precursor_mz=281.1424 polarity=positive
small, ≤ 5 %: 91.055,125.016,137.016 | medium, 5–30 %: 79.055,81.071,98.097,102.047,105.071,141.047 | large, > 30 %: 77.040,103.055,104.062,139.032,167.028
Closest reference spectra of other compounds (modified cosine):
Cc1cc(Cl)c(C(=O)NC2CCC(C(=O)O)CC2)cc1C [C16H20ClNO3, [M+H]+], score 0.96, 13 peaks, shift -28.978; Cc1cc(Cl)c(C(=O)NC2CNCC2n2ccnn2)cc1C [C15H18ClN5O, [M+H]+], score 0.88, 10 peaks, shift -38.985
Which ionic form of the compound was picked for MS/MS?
[M+H]+
Exact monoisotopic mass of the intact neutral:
280.1342
Identify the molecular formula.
C15H21ClN2O
Key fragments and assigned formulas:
139.032 C8H8Cl+, 103.055 C8H7+, 77.040 C6H5+
Connectivity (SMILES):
Cc1cc(Cl)c(C(=O)NC2CCC(CN)C2)cc1C
Which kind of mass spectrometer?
Bruker timsTOF Pro 2
CE:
60 eV
CCS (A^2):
173.7
